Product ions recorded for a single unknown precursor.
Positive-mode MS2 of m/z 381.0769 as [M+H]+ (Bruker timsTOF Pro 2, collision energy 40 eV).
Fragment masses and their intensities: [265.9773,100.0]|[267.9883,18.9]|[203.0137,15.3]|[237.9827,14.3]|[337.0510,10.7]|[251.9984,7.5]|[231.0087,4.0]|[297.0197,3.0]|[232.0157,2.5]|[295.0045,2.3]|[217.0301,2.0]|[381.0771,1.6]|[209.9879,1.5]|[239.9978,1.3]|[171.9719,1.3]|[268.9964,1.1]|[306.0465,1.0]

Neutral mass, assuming [M+H]+: 381.0769 - 1.0073 = 380.0696 Da.
Formula: C18H18Cl2N2O3, +0.5 ppm, RDBE 10 (one of 187 candidates at 10 ppm).
Candidate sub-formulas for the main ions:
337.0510 C16H15Cl2N2O2+, loss of C2H4O
297.0197 C13H11Cl2N2O2+, loss of C5H8O
265.9773 C12H6Cl2NO2+, loss of C6H13NO
237.9827 C11H6Cl2NO+, loss of C7H13NO2
Here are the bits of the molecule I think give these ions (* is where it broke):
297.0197 *N(C)C(=O)c1ccc(Oc2cccc(Cl)c2Cl)nc1
265.9773 *C(=O)c1ccc(Oc2cccc(Cl)c2Cl)nc1
237.9827 *c1ccc(Oc2cccc(Cl)c2Cl)nc1
All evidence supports C18H18Cl2N2O3 with the connectivity CN(CC1CC(O)C1)C(=O)c1ccc(Oc2cccc(Cl)c2Cl)nc1.
